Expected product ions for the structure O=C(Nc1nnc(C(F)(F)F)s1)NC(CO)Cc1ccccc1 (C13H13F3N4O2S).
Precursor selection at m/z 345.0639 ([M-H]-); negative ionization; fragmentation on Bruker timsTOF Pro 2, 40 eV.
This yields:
(167.985, 100) C3HF3N3S-; (112.968, 12); (109.002, 8); (72.987, 4); (126.971, 4)
Collision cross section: 174.9
